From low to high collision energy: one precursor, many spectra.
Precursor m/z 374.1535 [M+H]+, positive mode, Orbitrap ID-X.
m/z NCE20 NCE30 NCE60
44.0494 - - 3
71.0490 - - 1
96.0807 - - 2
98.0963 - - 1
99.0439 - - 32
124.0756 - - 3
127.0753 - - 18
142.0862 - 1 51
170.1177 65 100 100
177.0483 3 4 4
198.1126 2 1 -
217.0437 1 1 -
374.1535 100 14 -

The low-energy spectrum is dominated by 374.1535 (C19H24N3O3S+), the high-energy spectrum by 170.1177 (C9H16NO2+).
Which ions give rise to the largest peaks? 170.1177 C9H16NO2+, 142.0862 C7H12NO2+, 127.0753 C7H11O2+, 99.0439 C5H7O2+
What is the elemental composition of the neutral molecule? C19H23N3O3S
What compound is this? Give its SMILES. C1CC(C(=O)OCC)CN(CC(=O)Nc2nc(-c3ccccc3)cs2)C1
